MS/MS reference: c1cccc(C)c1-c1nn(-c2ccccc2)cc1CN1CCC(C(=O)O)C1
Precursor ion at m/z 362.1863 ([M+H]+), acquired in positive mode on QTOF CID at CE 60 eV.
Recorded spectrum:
144.081=100,77.039=84,130.066=81,231.094=69,232.099=52,
117.070=49,104.050=47,115.055=46,230.097=37,91.055=36,
143.074=28,204.083=27,117.058=26,116.050=25,127.055=24,
245.108=22
